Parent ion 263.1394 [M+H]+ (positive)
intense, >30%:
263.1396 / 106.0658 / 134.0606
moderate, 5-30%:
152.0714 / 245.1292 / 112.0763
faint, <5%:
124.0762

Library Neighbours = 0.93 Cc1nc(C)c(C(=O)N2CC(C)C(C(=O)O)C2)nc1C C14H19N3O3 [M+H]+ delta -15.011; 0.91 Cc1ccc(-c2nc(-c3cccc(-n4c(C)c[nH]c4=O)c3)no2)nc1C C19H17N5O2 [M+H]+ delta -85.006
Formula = C14H18N2O3
Fragments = 245.1292 C14H17N2O2+; 134.0606 C8H8NO+; 106.0658 C7H8N+
Neutral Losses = H2O (water) to 245.1292
Smiles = CCc1cccnc1C(=O)N1CC(C)C(C(=O)O)C1
Instrument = Bruker timsTOF Pro 2
Collision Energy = 20 eV
Ccs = 156.5
